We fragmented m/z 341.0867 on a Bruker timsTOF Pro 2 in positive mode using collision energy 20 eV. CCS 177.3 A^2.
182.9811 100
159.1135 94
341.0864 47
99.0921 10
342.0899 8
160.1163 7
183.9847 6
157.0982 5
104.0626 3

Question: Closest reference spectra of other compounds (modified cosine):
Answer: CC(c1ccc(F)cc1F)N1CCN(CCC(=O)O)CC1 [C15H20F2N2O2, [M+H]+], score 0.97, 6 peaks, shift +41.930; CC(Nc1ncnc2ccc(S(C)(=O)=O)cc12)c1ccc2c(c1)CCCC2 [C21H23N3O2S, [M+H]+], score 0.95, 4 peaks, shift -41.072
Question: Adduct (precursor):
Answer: [M+H]+
Question: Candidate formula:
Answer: C15H21BrN2O2
Question: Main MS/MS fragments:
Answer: 182.9811 C8H8Br+; 159.1135 C7H15N2O2+; 157.0982 C7H13N2O2+; 99.0921 C5H11N2+
Question: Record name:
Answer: 3-{4-[1-(4-bromophenyl)ethyl]piperazin-1-yl}propanoic acid
Question: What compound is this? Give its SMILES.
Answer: CC(c1ccc(Br)cc1)N1CCN(CCC(=O)O)CC1
